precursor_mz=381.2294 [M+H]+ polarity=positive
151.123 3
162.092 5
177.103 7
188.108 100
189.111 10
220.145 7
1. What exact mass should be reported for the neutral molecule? 380.2212
2. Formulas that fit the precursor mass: C22H28N4O2 (+2.4 ppm), C12H26F2N10O2 (+3.4 ppm), C22H36OS2 (+3.6 ppm); 44 CHNOPSFCl formulas within 10 ppm
3. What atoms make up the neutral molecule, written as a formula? C22H28N4O2
4. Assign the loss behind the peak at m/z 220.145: C10H11NO
5. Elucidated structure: CC(NC(=O)N1CCC(n2cccc2)CC1)c1ccc(N2CCCC2=O)cc1
6. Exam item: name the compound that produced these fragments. N-{1-[4-(2-oxopyrrolidin-1-yl)phenyl]ethyl}-4-(1H-pyrrol-1-yl)piperidine-1-carboxamide
7. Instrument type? Bruker timsTOF Pro 2
8. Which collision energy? 20 eV
9. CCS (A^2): 198.8
